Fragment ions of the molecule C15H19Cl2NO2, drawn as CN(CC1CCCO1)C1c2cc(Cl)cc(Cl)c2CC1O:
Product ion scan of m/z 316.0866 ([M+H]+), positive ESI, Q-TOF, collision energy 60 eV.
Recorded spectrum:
        peak         mass       I(rel)          Ion
           1      70.0659            5       C4H8N+
           2      85.0646            4       C5H9O+
           3      98.0973            4      C6H12N+
           4     101.0391            4
           5     102.0471           11
           6     103.0548           12
           7     131.0502          100       C9H7O+
           8     137.0162            6      C8H6Cl+
           9     166.0189           28
